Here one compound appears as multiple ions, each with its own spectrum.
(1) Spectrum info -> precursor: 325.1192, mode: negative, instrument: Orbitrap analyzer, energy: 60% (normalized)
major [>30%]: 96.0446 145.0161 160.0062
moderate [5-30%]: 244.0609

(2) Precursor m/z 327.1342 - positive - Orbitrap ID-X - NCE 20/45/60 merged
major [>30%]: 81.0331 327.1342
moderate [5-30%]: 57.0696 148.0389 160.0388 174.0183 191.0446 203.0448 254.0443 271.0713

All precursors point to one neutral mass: 326.1265 from 325.1192 as [M-H]-; 326.1269 from 327.1342 as [M+H]+.
Assigned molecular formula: C18H18N2O4
Enter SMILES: c1cc2c(cc1C(=O)NCC(C)C)C(=O)N(Cc1ccco1)C2=O
